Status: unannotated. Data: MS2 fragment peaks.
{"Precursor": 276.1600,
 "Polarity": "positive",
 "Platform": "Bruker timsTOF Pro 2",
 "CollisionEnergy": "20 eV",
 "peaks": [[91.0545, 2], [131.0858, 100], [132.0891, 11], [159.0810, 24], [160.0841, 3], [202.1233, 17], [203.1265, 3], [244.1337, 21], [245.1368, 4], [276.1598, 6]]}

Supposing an [M+H]+ ion, M works out to 276.1600 - 1.0073 = 275.1527 Da.
Tolerance 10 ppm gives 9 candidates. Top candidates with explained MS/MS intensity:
C16H21NO3 +2.1 ppm, 88%
C10H22N5O2P +5.9 ppm, 23%
C14H18FN5 -6.9 ppm, 55%
C9H18FN7O2 +7.7 ppm, 77%
C16H21NO3 (+2.1 ppm, RDBE 7) gives the best fit to the product ions.
Fragment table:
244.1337 C15H18NO2+, loss of methanol (CH4O)
202.1233 C13H16NO+, loss of C3H6O2
159.0810 C11H11O+, loss of C5H11NO2
131.0858 C10H11+, loss of C6H11NO3
Give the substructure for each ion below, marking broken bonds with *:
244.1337 *C(=O)CC(C)NC(=O)C1(c2ccccc2C)CC1
202.1233 *C(C)NC(=O)C1(c2ccccc2C)CC1
159.0810 *C(=O)C1(c2ccccc2C)CC1
131.0858 *C1(c2ccccc2C)CC1
The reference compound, COC(=O)CC(C)NC(=O)C1(c2ccccc2C)CC1, has the formula C16H21NO3.
